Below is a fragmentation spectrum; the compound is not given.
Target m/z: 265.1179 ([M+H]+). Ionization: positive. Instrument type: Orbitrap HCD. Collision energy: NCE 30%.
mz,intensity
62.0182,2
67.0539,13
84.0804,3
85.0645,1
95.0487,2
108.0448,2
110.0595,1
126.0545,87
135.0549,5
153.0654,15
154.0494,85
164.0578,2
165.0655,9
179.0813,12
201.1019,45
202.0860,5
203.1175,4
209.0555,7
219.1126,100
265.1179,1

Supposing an [M+H]+ ion, M works out to 265.1179 - 1.0073 = 264.1106 Da.
Entry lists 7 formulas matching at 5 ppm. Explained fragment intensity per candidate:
C11H18F2N2OS -0.6 ppm, 29%
C13H16N2O4 -1.5 ppm, 99%
C8H17ClN6O2 +1.8 ppm, 31%
C7H17N6O3P +2.5 ppm, 58%
Consensus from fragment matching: C13H16N2O4 (-1.5 ppm error, RDBE 7).
Product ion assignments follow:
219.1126 C12H15N2O2+, loss of formic acid (or H2O + CO) (CH2O2)
209.0555 C9H9N2O4+, loss of C4H8
201.1019 C12H13N2O+, loss of CH4O3
179.0813 C9H11N2O2+, loss of C4H6O2
165.0655 C8H9N2O2+, loss of C5H8O2
154.0494 C7H8NO3+, loss of C6H9NO
153.0654 C7H9N2O2+, loss of C6H8O2
126.0545 C6H8NO2+, loss of C7H9NO2
67.0539 C5H7+, loss of C8H10N2O4
Substructures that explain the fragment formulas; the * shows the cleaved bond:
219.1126 *C(CC1CC1)NC(=O)c1cc(OC)ccn1
209.0555 *C(NC(=O)c1cc(OC)ccn1)C(=O)O
179.0813 *CC(*)NC(=O)c1cc(OC)ccn1
165.0655 *C(*)NC(=O)c1cc(OC)ccn1
Result: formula C13H16N2O4, SMILES c1(C(=O)NC(CC2CC2)C(=O)O)cc(OC)ccn1
